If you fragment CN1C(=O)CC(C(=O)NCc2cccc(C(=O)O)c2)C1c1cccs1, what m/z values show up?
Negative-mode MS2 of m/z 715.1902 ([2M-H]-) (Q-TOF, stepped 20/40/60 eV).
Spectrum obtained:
strong (>30%): 357.091
medium (5-30%): 180.049 313.101
weak (<5%): 146.060 188.072
